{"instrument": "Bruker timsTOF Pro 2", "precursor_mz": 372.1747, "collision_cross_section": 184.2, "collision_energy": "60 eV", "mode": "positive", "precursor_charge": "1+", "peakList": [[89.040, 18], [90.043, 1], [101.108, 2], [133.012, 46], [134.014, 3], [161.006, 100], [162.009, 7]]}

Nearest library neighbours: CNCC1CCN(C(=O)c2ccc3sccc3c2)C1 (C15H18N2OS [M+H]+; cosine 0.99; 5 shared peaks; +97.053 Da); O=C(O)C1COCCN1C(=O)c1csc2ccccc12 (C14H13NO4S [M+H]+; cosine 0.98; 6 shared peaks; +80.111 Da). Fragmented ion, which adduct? [M+H]+. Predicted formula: C20H25N3O2S. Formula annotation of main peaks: 161.006 C9H5OS+, 133.012 C8H5S+. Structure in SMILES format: CN1CCN(C(=O)C2CCN(C(=O)c3csc4ccccc34)CC2)CC1.
